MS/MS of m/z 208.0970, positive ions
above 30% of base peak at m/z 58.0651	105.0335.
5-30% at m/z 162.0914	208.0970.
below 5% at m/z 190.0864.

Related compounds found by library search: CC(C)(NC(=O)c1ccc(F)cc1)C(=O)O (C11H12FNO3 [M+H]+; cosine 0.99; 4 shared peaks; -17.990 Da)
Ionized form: [M+H]+
Molecular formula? C11H13NO3
2D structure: CC(C)(NC(=O)c1ccccc1)C(=O)O
Identity: N-benzoyl-2-methylalanine
Instrument: Orbitrap ID-X
Energy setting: NCE 15
